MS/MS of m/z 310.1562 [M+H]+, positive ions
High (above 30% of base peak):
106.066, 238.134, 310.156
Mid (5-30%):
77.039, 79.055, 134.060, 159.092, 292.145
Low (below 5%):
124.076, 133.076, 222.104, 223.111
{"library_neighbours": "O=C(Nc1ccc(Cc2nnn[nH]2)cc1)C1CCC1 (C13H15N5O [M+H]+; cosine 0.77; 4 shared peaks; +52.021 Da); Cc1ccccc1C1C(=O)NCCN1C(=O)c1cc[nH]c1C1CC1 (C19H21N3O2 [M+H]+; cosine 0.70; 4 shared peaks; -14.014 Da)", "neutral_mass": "309.1477", "formula": "C18H19N3O2", "diagnostic_ions": "77.039 = phenyl", "smiles": "Cc1cnc(C(=O)N2CCC(=O)N(C)c3ccccc32)cc1C", "instrument": "Bruker timsTOF Pro 2", "collision_energy": "20/40/60 eV combined"}
